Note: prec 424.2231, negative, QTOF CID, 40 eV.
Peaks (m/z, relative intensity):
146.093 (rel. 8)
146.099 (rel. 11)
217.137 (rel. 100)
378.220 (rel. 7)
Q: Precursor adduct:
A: [M+HCOO]-
Q: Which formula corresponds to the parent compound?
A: C23H29N3O2
Q: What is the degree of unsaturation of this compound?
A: 11
Q: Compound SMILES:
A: CCNC(=O)c1ccc(CNC(=O)CCN2c3ccccc3CCC2C)cc1
